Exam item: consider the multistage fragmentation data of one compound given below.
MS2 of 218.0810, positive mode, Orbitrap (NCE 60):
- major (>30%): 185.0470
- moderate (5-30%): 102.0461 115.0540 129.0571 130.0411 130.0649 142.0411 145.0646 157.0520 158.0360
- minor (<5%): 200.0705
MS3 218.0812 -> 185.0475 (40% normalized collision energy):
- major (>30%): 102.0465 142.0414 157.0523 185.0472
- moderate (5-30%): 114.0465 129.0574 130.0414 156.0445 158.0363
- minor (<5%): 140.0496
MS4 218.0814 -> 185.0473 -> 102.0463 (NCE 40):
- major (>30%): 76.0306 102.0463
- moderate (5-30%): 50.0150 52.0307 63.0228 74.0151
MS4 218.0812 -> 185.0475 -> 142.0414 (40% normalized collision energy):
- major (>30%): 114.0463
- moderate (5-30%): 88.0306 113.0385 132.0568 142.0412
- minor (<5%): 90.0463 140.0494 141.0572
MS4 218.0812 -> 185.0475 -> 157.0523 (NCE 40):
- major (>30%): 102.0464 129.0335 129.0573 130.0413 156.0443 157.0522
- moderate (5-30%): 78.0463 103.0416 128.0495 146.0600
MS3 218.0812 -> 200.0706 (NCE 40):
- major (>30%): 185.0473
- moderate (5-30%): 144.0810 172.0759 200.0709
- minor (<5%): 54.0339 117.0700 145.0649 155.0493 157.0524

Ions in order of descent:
C12H12NO3+ -(CH5O)-> C11H7NO2+ -(CHNO)-> C10H6O+
C12H12NO3+ -(CH5O)-> C11H7NO2+ -(CO)-> C10H7NO+
C12H12NO3+ -(H2O)-> C12H10NO2+
1. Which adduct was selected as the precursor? [M+H]+
2. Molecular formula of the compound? C12H11NO3
3. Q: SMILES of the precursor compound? COc1ccccc1-c1c[nH]cc1C(=O)O
